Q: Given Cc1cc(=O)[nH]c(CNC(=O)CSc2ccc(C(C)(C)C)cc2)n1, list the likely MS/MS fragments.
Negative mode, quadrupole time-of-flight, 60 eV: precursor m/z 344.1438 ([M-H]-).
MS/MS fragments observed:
| m/z | rel. int. |
|---|---|
| 165.0742 | 34 |
| 150.0505 | 47 |
| 149.0428 | 69 |
| 138.0671 | 87 |
| 136.0523 | 3 |
| 122.0483 | 4 |
| 109.0412 | 100 |
CCS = 183.5
